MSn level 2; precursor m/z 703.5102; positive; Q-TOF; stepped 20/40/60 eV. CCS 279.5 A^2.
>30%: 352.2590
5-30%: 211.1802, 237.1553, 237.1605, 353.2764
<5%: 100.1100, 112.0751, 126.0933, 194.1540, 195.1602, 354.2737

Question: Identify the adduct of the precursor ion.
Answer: [2M+H]+
Question: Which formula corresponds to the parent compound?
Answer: C19H33N3O3
Question: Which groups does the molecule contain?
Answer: amide; alcohol; urea; piperidine
Question: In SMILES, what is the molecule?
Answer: O=C(NC1CCC(O)CC1)N1CCC(C(=O)N2CCCCCC2)CC1
